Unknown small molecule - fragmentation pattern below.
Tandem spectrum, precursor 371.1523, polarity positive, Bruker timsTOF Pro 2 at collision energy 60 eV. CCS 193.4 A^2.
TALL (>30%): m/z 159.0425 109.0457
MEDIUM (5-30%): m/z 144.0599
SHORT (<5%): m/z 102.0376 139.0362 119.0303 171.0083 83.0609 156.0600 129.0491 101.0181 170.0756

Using [M+H]+, the arithmetic 371.1523 - 1.0073 gives 370.1450 Da for M.
Elemental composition C17H21F3N4S (+3.0 ppm, RDBE 8), picked from 87 formulas within 10 ppm.
Formulas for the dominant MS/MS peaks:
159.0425 C8H6F3+, loss of C9H16N4S
156.0600 C6H10N3S+, loss of C11H12F3N
144.0599 C5H10N3S+, loss of C12H12F3N
139.0362 C8H5F2+, loss of C9H17FN4S
119.0303 C8H4F+, loss of C9H18F2N4S
109.0457 C7H6F+, loss of C10H16F2N4S
83.0609 C4H7N2+, loss of C13H15F3N2S
Hit: 1-[3-(propan-2-yl)-1,2,4-thiadiazol-5-yl]-4-{[4-(trifluoromethyl)phenyl]methyl}piperazine, C17H21F3N4S, c1(C(F)(F)F)ccc(CN2CCN(c3nc(C(C)C)ns3)CC2)cc1
Heads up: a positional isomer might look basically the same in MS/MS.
